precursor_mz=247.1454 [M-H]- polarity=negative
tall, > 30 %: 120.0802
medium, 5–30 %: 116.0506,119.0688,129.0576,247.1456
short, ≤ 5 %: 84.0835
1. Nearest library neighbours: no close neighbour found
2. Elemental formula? C14H20N2O2
3. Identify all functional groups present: carboxylic acid, tertiary amine, aniline nitrogen, benzene ring
4. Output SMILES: CCC(C(=O)O)N1CCN(C)c2ccccc2C1
5. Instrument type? Bruker timsTOF Pro 2
6. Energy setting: 40 eV
7. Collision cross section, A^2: 163.0
